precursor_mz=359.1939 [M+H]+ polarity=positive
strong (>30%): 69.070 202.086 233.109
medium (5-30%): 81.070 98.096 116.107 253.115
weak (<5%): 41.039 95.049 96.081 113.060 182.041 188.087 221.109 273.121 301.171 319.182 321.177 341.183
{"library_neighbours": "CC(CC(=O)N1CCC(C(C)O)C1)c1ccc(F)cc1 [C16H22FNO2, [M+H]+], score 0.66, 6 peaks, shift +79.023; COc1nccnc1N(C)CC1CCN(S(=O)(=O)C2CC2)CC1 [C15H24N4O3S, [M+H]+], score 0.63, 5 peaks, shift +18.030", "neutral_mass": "358.1868", "candidate_formulas": "C18H25F3N2O2 (-0.5 ppm), C12H27FN4O7 (+0.7 ppm), C23H28ClF (+0.7 ppm), C11H25F3N8S (-2.4 ppm); 24 CHNOPSFCl formulas within 5 ppm", "formula": "C18H25F3N2O2", "fragments": "301.171 C18H22FN2O+, 273.121 C13H16F3N2O+, 253.115 C13H15F2N2O+, 233.109 C13H14FN2O+, 116.107 C6H14NO+, 98.096 C6H12N+, 81.070 C6H9+, 69.070 C5H9+", "smiles": "CC(CCNC(=O)N1CC(C(C)(C)O)C1)c1cccc(C(F)(F)F)c1", "instrument": "Orbitrap ID-X", "collision_energy": "NCE 30%"}
